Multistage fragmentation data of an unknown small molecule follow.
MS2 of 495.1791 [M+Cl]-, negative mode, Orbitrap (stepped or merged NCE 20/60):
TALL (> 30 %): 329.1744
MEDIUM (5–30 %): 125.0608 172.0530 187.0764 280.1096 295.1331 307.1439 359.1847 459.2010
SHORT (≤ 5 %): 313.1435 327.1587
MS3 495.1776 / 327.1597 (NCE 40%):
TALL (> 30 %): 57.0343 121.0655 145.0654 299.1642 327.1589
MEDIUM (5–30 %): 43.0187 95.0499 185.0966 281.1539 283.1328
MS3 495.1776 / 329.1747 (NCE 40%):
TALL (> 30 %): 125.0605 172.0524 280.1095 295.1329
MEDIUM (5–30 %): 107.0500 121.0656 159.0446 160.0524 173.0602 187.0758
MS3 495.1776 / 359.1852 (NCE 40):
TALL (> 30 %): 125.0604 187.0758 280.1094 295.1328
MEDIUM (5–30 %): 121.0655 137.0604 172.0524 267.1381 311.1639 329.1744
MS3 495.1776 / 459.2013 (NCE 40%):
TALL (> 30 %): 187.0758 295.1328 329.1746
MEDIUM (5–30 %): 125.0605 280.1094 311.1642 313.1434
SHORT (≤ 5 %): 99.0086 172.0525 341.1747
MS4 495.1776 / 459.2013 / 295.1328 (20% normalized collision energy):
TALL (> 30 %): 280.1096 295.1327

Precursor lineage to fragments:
C25H32ClO8-, minus C5H9ClO4 gives C20H23O4-
C25H32ClO8-, minus ClH gives C25H31O8-, minus C6H12O5 gives C19H19O3-
{"formula": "C25H32O8", "class": "Lipids and lipid-like molecules > Steroids and steroid derivatives > Pregnane steroids", "smiles": "CC12C=CC(=O)C=C1CCC1C2C(O)CC2(C)C1CCC2(O)C(=O)COC(=O)CCC(=O)O", "name": "Prednisolone hemisuccinate"}
